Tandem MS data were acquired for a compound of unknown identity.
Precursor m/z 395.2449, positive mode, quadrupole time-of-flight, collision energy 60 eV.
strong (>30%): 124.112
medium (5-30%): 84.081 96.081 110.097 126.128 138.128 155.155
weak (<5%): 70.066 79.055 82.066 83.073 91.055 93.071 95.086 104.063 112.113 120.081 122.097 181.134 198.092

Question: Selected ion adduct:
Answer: [M+H]+
Question: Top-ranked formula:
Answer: C23H30N4O2
Question: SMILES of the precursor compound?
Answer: CN1CCCC1C1CCCN1C(=O)NCc1ccc(Cn2ccccc2=O)cc1
